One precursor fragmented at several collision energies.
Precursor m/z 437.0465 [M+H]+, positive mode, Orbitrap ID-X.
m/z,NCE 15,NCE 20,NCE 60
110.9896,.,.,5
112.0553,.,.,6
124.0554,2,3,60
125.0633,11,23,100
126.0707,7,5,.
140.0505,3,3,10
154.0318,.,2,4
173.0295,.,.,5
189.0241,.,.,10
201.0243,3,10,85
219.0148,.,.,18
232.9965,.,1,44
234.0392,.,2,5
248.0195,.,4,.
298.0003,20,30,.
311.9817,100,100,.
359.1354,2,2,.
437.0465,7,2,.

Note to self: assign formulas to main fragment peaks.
311.9817 C12H10NO3S3+, 298.0003 C12H9FNO3S2+, 232.9965 C11H7NOS2+, 124.0554 C7H7FN+
Formula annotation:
C19H17FN2O3S3
SMILES:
CSc1cccc(NC(=O)c2sccc2S(=O)(=O)N(C)c2ccc(F)cc2)c1
